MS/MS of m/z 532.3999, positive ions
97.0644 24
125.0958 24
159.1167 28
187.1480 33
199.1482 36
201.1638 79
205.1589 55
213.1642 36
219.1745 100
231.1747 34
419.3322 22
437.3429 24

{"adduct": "[M+NH4]+", "candidate_formulas": "C32H50O5 (+0.5 ppm), C27H53F3O3S (-1.3 ppm), C33H46N4O (-2.1 ppm), C25H48ClFN8 (-2.7 ppm); 35 CHNOPSFCl formulas within 5 ppm", "formula": "C32H50O5", "class": "Lipids and lipid-like molecules > Prenol lipids > Triterpenoids", "smiles": "CC(=O)OC(CC(C)C1=C2CC(O)C3C4(C)CCC(=O)C(C)(C)C4CCC3(C)C2(C)CC1)C1OC1(C)C", "name": "Alisol B 23-acetate", "instrument": "Orbitrap ID-X", "collision_energy": "NCE 20%"}
